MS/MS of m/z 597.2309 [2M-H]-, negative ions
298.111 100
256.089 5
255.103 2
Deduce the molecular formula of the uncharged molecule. C15H14FN5O. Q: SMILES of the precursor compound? C1CN(c2cccc(F)c2C#N)CC1c1cc(O)nc(N)n1. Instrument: Bruker timsTOF Pro 2. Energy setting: 40 eV. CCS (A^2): 264.8.
